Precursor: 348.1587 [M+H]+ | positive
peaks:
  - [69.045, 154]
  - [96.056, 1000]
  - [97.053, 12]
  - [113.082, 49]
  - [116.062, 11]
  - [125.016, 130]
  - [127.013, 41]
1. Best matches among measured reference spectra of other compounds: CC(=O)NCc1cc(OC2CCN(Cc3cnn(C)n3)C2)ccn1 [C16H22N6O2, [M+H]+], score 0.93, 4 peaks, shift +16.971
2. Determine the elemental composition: C17H22ClN5O
3. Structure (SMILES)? Cn1cnc(CNC(=O)NCC2(c3cccc(Cl)c3)CCCC2)n1
4. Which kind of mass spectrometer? Bruker timsTOF Pro 2
5. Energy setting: 60 eV
6. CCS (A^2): 175.1
